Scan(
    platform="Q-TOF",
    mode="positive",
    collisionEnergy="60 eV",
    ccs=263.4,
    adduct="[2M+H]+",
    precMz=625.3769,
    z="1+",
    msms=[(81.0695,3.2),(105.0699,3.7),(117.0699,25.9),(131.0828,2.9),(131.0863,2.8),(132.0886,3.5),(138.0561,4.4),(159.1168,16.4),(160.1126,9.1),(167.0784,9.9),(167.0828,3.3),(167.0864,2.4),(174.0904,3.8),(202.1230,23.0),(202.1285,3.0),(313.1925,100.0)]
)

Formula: C19H24N2O2
Name: 4-methyl-4-phenyl-1-[5-(propan-2-yl)-1,2-oxazole-3-carbonyl]piperidine
Smiles: CC(C)c1cc(C(=O)N2CCC(C)(c3ccccc3)CC2)no1
